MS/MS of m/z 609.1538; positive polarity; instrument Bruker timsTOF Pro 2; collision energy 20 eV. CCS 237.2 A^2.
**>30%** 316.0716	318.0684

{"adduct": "[2M+Na]+", "neutral_mass": "293.0819", "formula": "C15H16ClNO3"}
